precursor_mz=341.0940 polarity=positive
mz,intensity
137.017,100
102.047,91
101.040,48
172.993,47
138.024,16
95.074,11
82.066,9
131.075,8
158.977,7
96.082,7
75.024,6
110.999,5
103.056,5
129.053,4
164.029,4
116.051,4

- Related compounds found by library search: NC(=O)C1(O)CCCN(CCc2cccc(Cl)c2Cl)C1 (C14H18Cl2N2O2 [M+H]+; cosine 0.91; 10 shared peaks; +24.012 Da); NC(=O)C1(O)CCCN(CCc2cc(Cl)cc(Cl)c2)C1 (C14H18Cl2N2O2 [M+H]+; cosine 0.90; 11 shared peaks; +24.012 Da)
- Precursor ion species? [M+H]+
- Molecular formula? C15H18Cl2N4O
- Give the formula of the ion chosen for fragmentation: C15H19Cl2N4O+
- What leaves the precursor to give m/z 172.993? C7H12N4O
- What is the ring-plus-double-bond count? 8
- Which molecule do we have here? 1-[2-(3,5-dichlorophenyl)ethyl]-3-[(1H-1,2,3-triazol-1-yl)methyl]pyrrolidin-3-ol
- Putative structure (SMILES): OC1(Cn2ccnn2)CCN(CCc2cc(Cl)cc(Cl)c2)C1
- Which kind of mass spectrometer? Bruker timsTOF Pro 2
- Collision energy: 60 eV
- CCS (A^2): 232.3
